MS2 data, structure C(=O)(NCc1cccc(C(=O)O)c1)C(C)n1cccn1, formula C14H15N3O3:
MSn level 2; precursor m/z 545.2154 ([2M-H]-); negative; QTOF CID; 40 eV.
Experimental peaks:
ProductMz = 104.053 132.044 272.103
Int. = 0.04 0.08 1.00
ann = [C7H6N-] [C8H6NO-] [C14H14N3O3-]
